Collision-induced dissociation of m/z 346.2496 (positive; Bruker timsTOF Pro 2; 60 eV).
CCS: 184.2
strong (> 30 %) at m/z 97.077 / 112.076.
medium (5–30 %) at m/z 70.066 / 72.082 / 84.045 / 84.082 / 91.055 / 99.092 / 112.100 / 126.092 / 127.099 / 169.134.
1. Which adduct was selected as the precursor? [M+H]+
2. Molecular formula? C20H31N3O2
3. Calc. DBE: 7
4. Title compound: 3-{4-[2-(2-methylphenoxy)ethyl]piperazin-1-yl}-1-(propan-2-yl)pyrrolidin-2-one
5. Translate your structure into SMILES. Cc1ccccc1OCCN1CCN(C2CCN(C(C)C)C2=O)CC1
